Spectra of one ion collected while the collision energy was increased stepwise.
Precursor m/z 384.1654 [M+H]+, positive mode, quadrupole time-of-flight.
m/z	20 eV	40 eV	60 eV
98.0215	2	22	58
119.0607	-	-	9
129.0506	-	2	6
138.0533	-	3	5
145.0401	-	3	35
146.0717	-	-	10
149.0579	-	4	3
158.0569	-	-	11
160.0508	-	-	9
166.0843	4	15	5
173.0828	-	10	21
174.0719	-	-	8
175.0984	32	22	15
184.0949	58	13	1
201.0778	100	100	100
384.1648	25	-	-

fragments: 184.0949 C7H13F3NO+, 175.0984 C9H11N4+, 166.0843 C7H11F3N+, 146.0717 C8H8N3+, 98.0215 C2H3F3N+
formula: C17H20F3N5O2
smiles: Cn1cnc(-c2ccc(NC(=O)NC(CC3CCCO3)C(F)(F)F)cc2)n1
